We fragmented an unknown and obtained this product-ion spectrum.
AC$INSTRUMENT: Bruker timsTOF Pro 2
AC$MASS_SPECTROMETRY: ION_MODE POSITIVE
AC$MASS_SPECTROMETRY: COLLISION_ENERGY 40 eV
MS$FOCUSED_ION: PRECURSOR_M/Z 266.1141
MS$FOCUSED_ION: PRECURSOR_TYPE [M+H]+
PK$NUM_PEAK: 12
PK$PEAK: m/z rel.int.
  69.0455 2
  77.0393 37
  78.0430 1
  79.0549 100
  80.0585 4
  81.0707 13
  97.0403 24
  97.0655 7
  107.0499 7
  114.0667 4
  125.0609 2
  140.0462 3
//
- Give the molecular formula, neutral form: C12H15N3O4
- 2D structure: CC(NC(=O)C1(C(=O)O)CC=CCC1)c1ncon1
